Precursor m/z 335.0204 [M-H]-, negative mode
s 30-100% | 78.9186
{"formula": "C15H14BrFN2O", "fragments": "78.9186 Br-", "smiles": "CC(C)(C(=O)Nc1ccncc1F)c1cccc(Br)c1", "name": "2-(3-bromophenyl)-N-(3-fluoropyridin-4-yl)-2-methylpropanamide", "instrument": "Bruker timsTOF Pro 2", "collision_energy": "40 eV", "ccs": "170.3"}
